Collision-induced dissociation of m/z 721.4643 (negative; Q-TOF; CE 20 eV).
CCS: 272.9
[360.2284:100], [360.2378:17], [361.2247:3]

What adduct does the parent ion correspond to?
[2M-H]-
So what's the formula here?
C20H31N3O3
Precursor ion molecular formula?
C40H61N6O6-
Assigned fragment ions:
360.2284 C20H30N3O3-
Calculate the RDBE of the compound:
7
